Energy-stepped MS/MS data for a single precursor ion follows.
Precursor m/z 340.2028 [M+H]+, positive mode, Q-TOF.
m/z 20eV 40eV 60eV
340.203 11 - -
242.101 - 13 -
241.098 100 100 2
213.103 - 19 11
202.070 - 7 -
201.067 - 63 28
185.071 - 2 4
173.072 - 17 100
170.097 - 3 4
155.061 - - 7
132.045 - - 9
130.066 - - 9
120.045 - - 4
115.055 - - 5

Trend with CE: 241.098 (C14H13N2O2+) dominant early, 173.072 (C10H9N2O+) dominant late.
{"fragments": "241.098 C14H13N2O2+, 213.103 C13H13N2O+, 201.067 C11H9N2O2+, 173.072 C10H9N2O+", "formula": "C20H25N3O2", "name": "3-(3-cyclopropyl-4-oxo-3,4-dihydroquinazolin-2-yl)-N-(cyclopropylmethyl)-N-ethylpropanamide", "smiles": "CCN(CC1CC1)C(=O)CCc1nc2ccccc2c(=O)n1C1CC1"}
